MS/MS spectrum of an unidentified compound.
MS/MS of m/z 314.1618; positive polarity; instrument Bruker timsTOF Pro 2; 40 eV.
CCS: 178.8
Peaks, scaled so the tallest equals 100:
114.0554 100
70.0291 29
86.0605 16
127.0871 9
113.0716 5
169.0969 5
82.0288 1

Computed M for [M+H]+: 314.1618 - 1.0073 = 313.1545
There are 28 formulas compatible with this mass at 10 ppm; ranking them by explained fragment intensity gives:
C13H20FN5O3 -1.6 ppm, 100%
C16H19N5O2 +2.1 ppm, 100%
C14H24N3O3P -3.2 ppm, 100%
C15H24ClN3O2 -3.8 ppm, 100%
Coverage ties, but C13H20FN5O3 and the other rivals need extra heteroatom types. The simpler C16H19N5O2 is right (+2.1 ppm; RDBE 10).
Working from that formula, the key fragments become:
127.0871 C6H11N2O+, loss of C10H9N3O
114.0554 C5H8NO2+, loss of C11H12N4
113.0716 C5H9N2O+, loss of C11H11N3O
86.0605 C4H8NO+, loss of C12H12N4O
70.0291 C3H4NO+, loss of C13H16N4O
The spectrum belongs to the C16H19N5O2 compound O=C(N1CCOCC1)N1CC(n2cc(-c3ccccc3)nn2)C1.
